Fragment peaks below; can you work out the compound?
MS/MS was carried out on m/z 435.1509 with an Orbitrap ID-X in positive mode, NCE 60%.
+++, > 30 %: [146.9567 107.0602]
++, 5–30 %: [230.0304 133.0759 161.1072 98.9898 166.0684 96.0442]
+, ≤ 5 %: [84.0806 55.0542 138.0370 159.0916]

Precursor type [M+H]+; M(neutral) = 435.1509 - 1.0073 = 434.1436 Da.
Exam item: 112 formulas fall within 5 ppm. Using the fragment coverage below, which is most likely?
C14H27N8O2PS2 +0.1 ppm, 100%
C13H23FN10O2S2 +1.2 ppm, 100%
C20H26N4O3S2 -2.3 ppm, 100%
Tied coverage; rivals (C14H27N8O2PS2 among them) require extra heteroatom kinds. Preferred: C20H26N4O3S2, -2.3 ppm, RDBE 10.
Product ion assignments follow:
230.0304 C9H12NO2S2+, loss of C11H15N3O
161.1072 C10H13N2+, loss of C10H14N2O3S2
146.9567 C4H3O2S2+, loss of C16H24N4O
133.0759 C8H9N2+, loss of C12H18N2O3S2
107.0602 C6H7N2+, loss of C14H20N2O3S2
Structure: O=C(NC1CCN(c2ccccn2)CC1)C1CCCCN1S(=O)(=O)c1cccs1 (C20H26N4O3S2).
A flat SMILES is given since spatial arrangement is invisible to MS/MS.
